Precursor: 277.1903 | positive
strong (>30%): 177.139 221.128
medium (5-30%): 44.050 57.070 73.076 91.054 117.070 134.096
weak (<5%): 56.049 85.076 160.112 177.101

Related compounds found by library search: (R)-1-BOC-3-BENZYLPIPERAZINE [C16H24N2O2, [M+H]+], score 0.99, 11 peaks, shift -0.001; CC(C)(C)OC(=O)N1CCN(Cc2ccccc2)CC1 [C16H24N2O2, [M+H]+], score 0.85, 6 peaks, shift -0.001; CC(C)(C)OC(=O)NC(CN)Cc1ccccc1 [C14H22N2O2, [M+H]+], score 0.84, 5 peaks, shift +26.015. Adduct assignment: [M+H]+. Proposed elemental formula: C16H24N2O2. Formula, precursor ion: C16H25N2O2+. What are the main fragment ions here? 221.128 C12H17N2O2+, 177.139 C11H17N2+, 134.096 C9H12N+, 117.070 C9H9+, 91.054 C7H7+, 73.076 C3H9N2+, 57.070 C4H9+, 44.050 C2H6N+. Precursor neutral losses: C4H8 (butene) to 221.128; C5H8O2 (a Boc group, as isobutene + CO2) to 177.139. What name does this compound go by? (S)-1-Boc-2-benzylpiperazine. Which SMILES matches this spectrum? CC(C)(C)OC(=O)N1CCNCC1Cc1ccccc1. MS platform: Orbitrap ID-X. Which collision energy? NCE 15/20/60 merged.
